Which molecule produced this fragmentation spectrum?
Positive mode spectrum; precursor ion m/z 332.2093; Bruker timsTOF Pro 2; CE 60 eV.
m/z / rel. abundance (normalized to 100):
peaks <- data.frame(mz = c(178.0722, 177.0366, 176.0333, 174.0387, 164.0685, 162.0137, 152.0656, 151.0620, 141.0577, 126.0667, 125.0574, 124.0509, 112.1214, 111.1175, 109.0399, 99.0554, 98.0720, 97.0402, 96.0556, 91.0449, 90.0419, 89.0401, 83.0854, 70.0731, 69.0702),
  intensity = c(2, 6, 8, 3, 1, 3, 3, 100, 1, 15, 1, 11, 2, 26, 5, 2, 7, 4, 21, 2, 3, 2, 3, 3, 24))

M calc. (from [M+H]+): 332.2093 - 1.0073 = 331.2020 Da
Against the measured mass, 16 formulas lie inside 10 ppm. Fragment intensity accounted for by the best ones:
C12H28F3N5S +0.8 ppm, 72%
C15H30N3O3P -1.4 ppm, 87%
C17H25N5O2 +3.6 ppm, 92%
C12H26ClN9 +6.2 ppm, 89%
C12H23F2N9 -7.3 ppm, 87%
Going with C17H25N5O2 here - most fragments fit it, +3.6 ppm off, RDBE 8.
The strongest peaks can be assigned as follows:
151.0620 C6H7N4O+, loss of C11H19NO
111.1175 C8H15+, loss of C9H11N5O2
83.0854 C6H11+, loss of C11H15N5O2
69.0702 C5H9+, loss of C12H17N5O2
Matched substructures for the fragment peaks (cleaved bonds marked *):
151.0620 *c1nnc2c(=O)n(C)ccn12
111.1175 *C1CC(C)CC(C)C1
69.0702 *C(C)CC(*)C
On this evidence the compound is N,3,5-trimethyl-N-({7-methyl-8-oxo-7H,8H-[1,2,4]triazolo[4,3-a]pyrazin-3-yl}methyl)cyclohexane-1-carboxamide (C17H25N5O2), SMILES CC1CC(C)CC(C(=O)N(C)Cc2nnc3c(=O)n(C)ccn23)C1.
